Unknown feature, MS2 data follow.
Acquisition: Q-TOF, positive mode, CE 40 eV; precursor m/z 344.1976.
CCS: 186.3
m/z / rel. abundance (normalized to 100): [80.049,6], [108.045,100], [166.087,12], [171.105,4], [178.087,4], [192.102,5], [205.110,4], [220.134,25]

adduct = [M+H]+
formula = C19H25N3O3
smiles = COc1cc(OC)cc(N2CCC(NC(=O)c3cccn3C)CC2)c1
